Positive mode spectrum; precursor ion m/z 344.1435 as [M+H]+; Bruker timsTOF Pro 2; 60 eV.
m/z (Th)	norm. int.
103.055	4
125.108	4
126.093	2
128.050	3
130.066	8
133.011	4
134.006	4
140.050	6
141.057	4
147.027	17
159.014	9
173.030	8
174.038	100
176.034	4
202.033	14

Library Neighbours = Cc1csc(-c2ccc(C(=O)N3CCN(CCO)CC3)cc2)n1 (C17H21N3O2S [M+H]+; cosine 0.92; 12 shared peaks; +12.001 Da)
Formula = C18H21N3O2S
Fragments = 202.033 C11H8NOS+; 174.038 C10H8NS+; 159.014 C9H5NS+
Smiles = Cc1csc(-c2ccc(C(=O)NC(C)CN3CCCC3=O)cc2)n1
